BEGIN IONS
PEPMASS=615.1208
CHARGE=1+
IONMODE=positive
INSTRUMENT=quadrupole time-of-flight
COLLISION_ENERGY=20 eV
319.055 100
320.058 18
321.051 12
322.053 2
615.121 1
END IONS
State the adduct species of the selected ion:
[2M+Na]+
So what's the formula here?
C13H16N2O2S2
Any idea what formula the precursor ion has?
C26H32N4NaO4S4+
